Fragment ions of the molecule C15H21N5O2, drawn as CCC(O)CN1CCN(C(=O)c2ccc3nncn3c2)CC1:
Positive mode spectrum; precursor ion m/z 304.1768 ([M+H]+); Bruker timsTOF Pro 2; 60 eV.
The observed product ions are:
FAINT:
92.014 [C5H2NO+] / 93.045 [C5H5N2+] / 98.097 [C6H12N+] / 133.064 / 145.041 / 146.072 / 148.051 [C7H6N3O+]
MODERATE:
64.019 [C4H2N+] / 90.035 / 96.056 / 117.045 / 118.041 [C6H4N3+] / 120.057 [C6H6N3+]
INTENSE:
91.030 [C5H3N2+] / 119.024 / 146.035 [C7H4N3O+]
CCS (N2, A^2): 182.4
